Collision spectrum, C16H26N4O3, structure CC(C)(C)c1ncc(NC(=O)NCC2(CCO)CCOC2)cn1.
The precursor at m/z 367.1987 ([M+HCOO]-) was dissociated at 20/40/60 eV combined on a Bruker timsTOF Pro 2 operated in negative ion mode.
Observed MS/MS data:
Peak m/z: 135.080,150.103,170.082,321.193
INTENSITY: 9,100,19,28
Ion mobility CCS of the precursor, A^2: 275.7
